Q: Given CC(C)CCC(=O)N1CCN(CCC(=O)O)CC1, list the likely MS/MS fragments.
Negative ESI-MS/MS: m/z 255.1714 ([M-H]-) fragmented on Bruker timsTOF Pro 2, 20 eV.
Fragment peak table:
- 30-100%: 183.1503 255.1723
- 5-30%: 128.1078 157.0977 181.1348
- 0-5%: 97.0673 114.0923
CCS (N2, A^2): 174.6
